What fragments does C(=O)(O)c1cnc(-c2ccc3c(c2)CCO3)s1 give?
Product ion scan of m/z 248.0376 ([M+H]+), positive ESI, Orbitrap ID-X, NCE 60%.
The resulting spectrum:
57.9871 7
58.9949 84
91.0542 20
98.0058 8
145.0522 15
146.0599 12
160.0215 6
161.0293 9
163.0212 36
174.0372 5
176.0528 11
189.0242 100
202.0320 12
204.0477 26
233.0139 16
248.0374 8
